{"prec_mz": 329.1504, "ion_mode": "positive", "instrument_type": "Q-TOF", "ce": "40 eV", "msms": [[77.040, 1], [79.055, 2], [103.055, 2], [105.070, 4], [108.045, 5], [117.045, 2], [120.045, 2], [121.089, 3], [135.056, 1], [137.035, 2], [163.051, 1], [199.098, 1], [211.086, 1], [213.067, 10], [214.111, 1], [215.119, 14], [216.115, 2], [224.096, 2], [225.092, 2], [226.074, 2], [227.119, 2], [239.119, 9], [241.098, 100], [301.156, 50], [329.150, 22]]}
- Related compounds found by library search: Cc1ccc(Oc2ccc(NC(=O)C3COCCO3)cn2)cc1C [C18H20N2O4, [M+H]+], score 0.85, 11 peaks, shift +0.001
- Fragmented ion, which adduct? [M+H]+
- What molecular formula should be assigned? C18H20N2O4
- Formula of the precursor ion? C18H21N2O4+
- Give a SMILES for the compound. c1ccc(CC)cc1Oc1ccc(NC(=O)C2COCCO2)cn1
